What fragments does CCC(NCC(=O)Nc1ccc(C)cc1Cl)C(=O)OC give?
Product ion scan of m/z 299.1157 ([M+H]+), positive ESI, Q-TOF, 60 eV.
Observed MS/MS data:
68.0487=0.03 (C4H6N+)
70.0657=1.00 (C4H8N+)
72.0813=0.12 (C4H10N+)
79.0559=0.03
91.0539=0.05 (C7H7+)
102.0918=0.12 (C5H12NO+)
106.0652=0.15 (C7H8N+)
118.0641=0.03 (C8H8N+)
119.0723=0.05
142.0421=0.03 (C7H9ClN+)
147.1041=0.02
Collision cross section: 174.0
